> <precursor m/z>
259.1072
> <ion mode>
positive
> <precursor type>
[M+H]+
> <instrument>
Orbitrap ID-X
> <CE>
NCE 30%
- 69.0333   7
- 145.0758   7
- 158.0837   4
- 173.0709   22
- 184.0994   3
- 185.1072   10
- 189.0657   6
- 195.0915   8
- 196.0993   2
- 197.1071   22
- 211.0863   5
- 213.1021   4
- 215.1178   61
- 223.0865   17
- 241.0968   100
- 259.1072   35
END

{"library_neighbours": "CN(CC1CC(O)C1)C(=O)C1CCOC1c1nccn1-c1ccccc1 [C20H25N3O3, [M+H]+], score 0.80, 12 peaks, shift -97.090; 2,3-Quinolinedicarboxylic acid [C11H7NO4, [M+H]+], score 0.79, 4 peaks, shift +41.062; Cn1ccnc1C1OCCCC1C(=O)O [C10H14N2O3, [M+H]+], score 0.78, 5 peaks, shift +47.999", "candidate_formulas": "C10H18F3O2P (+1.1 ppm), C9H15ClN6O (+1.3 ppm), C14H14N2O3 (-2.0 ppm); 11 CHNOPSFCl formulas within 5 ppm", "formula": "C14H14N2O3", "fragments": "241.0968 C14H13N2O2+, 223.0865 C14H11N2O+, 215.1178 C13H15N2O+, 197.1071 C13H13N2+, 173.0709 C10H9N2O+", "groups": "carboxylic acid, benzene ring, imidazole", "smiles": "O=C(O)C1CCOC1c1nccn1-c1ccccc1"}
